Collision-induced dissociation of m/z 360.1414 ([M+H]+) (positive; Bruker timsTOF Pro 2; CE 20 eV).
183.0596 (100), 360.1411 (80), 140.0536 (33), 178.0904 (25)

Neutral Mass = 359.1337
Candidate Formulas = C15H25N3O3S2 (+1.1 ppm), C14H27ClFNO4S (+2.2 ppm), C11H25N3O8S (-5.9 ppm), C13H16F3N7O2 (+6.6 ppm), C15H17F4N5O (-7.8 ppm); 73 CHNOPSFCl formulas within 10 ppm
Formula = C15H25N3O3S2
Precursor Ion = C15H26N3O3S2+
Smiles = CCc1cnc(C(C)NC(=O)N2CCC(C)(C)S(=O)(=O)CC2)s1
